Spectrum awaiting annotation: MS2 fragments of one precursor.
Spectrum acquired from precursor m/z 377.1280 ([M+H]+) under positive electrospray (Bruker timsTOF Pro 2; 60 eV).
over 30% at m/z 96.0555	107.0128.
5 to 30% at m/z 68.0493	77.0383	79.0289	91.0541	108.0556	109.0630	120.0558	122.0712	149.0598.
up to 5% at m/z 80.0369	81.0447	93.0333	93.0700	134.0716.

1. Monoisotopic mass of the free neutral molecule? 376.1205
2. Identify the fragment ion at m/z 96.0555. C4H6N3+
3. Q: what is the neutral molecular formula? C17H20N4O4S
4. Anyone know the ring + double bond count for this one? 10
5. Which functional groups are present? aniline nitrogen; sulfonamide; benzene ring; piperazine; pyrimidine
6. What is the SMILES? C1CN(c2ncccn2)CCN1S(=O)(=O)c1ccc2c(c1)OCCCO2
